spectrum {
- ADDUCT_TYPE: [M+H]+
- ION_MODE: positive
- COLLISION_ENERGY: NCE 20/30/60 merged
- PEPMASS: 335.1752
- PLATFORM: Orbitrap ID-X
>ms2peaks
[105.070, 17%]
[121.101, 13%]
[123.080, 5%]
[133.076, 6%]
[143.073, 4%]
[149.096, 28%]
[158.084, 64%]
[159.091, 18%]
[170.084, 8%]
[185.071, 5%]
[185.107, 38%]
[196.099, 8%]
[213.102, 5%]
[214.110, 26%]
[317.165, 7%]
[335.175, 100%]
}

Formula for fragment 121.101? C9H13+. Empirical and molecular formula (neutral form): C21H22N2O2. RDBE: 12. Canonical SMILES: Cc1ccc2cccc(NC(=O)C(C)Oc3ccc(C)c(C)c3)c2n1.
